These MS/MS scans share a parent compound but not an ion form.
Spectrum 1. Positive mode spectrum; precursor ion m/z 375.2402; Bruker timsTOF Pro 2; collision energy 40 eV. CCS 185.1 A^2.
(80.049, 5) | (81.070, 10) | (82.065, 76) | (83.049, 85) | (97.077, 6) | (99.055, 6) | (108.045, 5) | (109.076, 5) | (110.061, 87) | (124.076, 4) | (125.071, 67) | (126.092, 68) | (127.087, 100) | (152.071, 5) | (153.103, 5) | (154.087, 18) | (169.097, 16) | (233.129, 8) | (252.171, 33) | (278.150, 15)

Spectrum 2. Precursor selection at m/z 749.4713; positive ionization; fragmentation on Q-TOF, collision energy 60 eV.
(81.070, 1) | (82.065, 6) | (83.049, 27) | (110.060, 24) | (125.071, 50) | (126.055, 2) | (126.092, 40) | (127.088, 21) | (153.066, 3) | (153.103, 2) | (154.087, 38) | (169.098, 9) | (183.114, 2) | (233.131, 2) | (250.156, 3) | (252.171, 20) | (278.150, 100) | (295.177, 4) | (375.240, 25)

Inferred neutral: 374.2329 from 375.2402 as [M+H]+; 374.2320 from 749.4713 as [2M+H]+
Question: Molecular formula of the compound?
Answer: C20H30N4O3
Question: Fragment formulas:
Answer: from the [M+H]+ precursor, 127.087 C6H11N2O+; 126.092 C7H12NO+; 110.061 C6H8NO+; 83.049 C5H7O+; 82.065 C5H8N+
Question: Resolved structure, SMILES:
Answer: O=C(NC1C2CCCC21)N1CCC(Cc2nc(C3CCOCC3)no2)CC1
